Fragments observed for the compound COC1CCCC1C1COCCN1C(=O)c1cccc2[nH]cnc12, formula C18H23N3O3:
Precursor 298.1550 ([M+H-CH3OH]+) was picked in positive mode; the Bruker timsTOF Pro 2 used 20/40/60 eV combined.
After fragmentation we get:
90.0343 11
117.0451 50
144.0555 19
145.0400 100
188.0823 26
230.0920 10
298.1563 69
CCS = 165.8
